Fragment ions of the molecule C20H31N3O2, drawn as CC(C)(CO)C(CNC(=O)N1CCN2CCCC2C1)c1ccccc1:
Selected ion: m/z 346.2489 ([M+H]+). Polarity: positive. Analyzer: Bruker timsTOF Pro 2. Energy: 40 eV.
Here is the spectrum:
153.1026, 0.10 (C8H13N2O+)
127.1234, 1.00 (C7H15N2+)
125.1079, 0.10 (C7H13N2+)
84.0816, 0.05 (C5H10N+)
Collision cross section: 183.3
